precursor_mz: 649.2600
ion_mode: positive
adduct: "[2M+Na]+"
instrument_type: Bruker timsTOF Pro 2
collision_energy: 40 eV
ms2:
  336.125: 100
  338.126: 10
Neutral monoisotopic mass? 313.1348. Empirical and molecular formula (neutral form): C15H23NO4S. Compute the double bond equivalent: 5.
